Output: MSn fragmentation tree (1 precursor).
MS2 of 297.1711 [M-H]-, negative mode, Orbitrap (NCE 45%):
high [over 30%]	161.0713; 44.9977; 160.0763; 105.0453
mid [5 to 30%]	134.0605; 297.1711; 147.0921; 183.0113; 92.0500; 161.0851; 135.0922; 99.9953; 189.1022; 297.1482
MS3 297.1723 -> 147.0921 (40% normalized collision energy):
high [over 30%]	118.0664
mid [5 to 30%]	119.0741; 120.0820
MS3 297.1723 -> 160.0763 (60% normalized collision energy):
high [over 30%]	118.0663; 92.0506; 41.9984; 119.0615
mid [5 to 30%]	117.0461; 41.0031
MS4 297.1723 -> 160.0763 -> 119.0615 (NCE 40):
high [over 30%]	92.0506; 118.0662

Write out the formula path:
C17H21N4O- -(C8H10N2O)-> C9H11N2-
C17H21N4O- -(C7H11N3)-> C10H10NO-
Formula	C17H22N4O
Smiles	CC(=O)Nc1cccc(C(C)NCc2cnc3n2CCC3)c1
